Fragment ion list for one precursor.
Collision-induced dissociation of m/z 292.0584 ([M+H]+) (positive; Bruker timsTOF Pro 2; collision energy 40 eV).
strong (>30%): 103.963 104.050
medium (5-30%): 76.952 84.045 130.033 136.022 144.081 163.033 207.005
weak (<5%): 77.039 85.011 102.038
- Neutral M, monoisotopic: 291.0500
- Proposed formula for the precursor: C13H14N3OS2+
- For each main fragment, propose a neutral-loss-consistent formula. 207.005 C9H7N2S2+, 163.033 C8H7N2S+, 130.033 C5H8NOS+, 84.045 C4H6NO+, 77.039 C6H5+
- Propose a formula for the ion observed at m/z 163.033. C8H7N2S+
- How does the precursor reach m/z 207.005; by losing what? C4H7NO
- Notable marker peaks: 77.039 = phenyl
- Formula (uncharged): C13H13N3OS2
- Rings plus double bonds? 9
- Anyone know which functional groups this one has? amide, thioether, benzene ring
- Compound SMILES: C=CCNC(=O)CSc1nc(-c2ccccc2)ns1
- So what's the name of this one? 2-[(3-phenyl-1,2,4-thiadiazol-5-yl)sulfanyl]-N-(prop-2-en-1-yl)acetamide
